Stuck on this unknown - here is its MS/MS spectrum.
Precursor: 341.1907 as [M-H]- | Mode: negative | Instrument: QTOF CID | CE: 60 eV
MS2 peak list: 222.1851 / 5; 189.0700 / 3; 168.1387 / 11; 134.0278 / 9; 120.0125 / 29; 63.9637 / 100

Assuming [M-H]-, subtracting the adduct gives 341.1907 + 1.0073 = 342.1980 Da for the neutral.
Mass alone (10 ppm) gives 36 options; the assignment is C17H30N2O3S, error +0.8 ppm, RDBE 4.
Top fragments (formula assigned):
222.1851 C14H24NO-, loss of C3H5NO2S
189.0700 C7H13N2O2S-, loss of C10H16O
168.1387 C10H18NO-, loss of C7H11NO2S
134.0278 C4H8NO2S-, loss of C13H21NO
120.0125 C3H6NO2S-, loss of C14H23NO
63.9637 O2S-, loss of C17H29N2O
Candidate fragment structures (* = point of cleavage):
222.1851 *C1CCN(C(=O)CC2CCCC(C)(C)C2)C1
189.0700 *N1CCC(S(=O)(=O)NC2CC2)C1
168.1387 *N(*)C(=O)CC1CCCC(C)(C)C1
120.0125 *S(=O)(=O)NC1CC1
Final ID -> CC1(C)CCCC(CC(=O)N2CCC(S(=O)(=O)NC3CC3)C2)C1 | C17H30N2O3S
